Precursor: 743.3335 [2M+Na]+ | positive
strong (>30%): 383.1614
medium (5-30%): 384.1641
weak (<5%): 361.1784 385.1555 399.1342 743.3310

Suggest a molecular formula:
C16H28N2O5S
Peak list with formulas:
383.1614 C16H28N2NaO5S+
Unsaturation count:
4
Which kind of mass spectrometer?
Bruker timsTOF Pro 2
Collision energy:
stepped 20/40/60 eV
Collision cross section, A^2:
262.6
